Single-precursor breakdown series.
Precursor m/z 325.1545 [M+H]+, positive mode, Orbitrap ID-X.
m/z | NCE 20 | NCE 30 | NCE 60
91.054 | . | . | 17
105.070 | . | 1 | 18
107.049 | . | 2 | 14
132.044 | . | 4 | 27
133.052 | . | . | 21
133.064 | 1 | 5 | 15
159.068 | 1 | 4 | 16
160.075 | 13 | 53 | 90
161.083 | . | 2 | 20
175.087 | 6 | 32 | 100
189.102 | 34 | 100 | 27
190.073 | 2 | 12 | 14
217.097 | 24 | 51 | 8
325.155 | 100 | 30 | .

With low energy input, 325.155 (C19H21N2O3+) is the prominent product ion; with high energy input, 175.087 (C10H11N2O+) is.
Q: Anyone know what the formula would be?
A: C19H20N2O3
Q: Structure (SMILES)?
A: Cc1ccc(OCC(=O)NN=C2CCOc3c(C)cccc32)cc1
